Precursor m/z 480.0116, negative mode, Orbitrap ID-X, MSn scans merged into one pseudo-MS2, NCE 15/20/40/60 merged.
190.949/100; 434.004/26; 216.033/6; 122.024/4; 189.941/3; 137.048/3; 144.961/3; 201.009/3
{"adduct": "[M+HCOO]-", "neutral_mass": "435.0133", "formula": "C17H19Cl2NO4S2", "groups": "methoxy; sulfonamide; thioether; benzene ring; aryl chloride", "name": "N-{2-[(2,4-dichlorobenzyl)sulfanyl]ethyl}-3,4-dimethoxybenzenesulfonamide", "smiles": "C(CSCc1ccc(Cl)cc1Cl)NS(=O)(=O)c1ccc(OC)c(OC)c1"}
